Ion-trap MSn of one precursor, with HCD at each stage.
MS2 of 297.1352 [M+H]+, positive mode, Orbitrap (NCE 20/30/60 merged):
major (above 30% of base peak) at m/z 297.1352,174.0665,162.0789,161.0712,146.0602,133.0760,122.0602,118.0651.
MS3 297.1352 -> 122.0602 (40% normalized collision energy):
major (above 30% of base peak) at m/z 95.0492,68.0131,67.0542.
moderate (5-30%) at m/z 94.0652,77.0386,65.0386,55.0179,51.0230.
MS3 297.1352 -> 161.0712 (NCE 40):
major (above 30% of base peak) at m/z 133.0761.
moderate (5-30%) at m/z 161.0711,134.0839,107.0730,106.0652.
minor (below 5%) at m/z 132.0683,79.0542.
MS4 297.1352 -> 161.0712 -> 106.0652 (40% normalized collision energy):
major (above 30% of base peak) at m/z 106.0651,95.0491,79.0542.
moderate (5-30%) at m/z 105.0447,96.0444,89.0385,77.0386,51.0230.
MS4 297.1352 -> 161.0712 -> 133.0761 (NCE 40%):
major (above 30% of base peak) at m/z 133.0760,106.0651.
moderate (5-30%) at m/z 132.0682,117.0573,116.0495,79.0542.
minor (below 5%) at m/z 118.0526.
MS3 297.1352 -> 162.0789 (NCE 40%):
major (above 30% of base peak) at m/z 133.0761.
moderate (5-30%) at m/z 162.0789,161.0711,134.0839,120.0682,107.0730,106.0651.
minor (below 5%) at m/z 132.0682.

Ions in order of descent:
C16H17N4O2+ -(C9H9N3O)-> C7H8NO+
C16H17N4O2+ -(C7H8N2O)-> C9H9N2O+ -(C2HNO)-> C7H8N+
C16H17N4O2+ -(C7H8N2O)-> C9H9N2O+ -(CO)-> C8H9N2+
C16H17N4O2+ -(C7H7N2O)-> C9H10N2O+
{"formula": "C16H16N4O2", "smiles": "Cc1cc(N=Nc2ccc3c(c2)CCC(=O)N3)c(N)cc1O"}
